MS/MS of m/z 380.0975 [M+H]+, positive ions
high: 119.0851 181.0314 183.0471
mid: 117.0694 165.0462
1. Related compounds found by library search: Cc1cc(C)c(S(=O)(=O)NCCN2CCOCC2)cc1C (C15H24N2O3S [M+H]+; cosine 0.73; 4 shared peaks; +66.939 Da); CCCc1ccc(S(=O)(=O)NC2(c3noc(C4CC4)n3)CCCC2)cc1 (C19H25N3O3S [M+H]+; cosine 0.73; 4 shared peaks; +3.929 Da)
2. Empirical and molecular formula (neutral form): C18H21NO4S2
3. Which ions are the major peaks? 183.0471 C9H11O2S+; 181.0314 C9H9O2S+; 119.0851 C9H11+; 117.0694 C9H9+
4. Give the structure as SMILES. c1cc(CCS(=O)(=O)NC2CS(=O)(=O)Cc3ccccc32)ccc1C
5. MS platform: Orbitrap ID-X
6. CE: 20% (normalized)
